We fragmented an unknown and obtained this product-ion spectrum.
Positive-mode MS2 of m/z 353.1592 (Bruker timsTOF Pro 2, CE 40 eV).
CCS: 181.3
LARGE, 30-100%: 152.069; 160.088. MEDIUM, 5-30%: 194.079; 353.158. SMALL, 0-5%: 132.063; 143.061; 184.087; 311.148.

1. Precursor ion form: [M+H]+
2. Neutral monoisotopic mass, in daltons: 352.1511
3. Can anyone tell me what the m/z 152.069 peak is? C6H9F3N+
4. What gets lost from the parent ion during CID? C2H2O (ketene) to 311.148
5. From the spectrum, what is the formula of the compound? C17H19F3N4O
6. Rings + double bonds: 9
7. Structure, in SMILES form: c1ccc(C)c2c(NC3CCC(C(F)(F)F)N(C(C)=O)C3)ncnc12
